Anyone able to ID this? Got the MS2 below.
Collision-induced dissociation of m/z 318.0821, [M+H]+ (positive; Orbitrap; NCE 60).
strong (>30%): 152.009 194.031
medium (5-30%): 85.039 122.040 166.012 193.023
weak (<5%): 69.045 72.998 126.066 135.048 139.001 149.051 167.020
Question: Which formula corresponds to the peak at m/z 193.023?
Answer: C9H6FN2S+
Question: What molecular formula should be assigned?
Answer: C14H12FN5OS
Question: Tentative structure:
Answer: CC(=NNc1nc(-c2ccc(F)cc2)cs1)c1nonc1C
Question: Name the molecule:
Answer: N-[4-(4-Fluoro-phenyl)-3H-thiazol-2-ylidene]-N'-[1-(4-methyl-furazan-3-yl)-ethylidene]-hydrazine
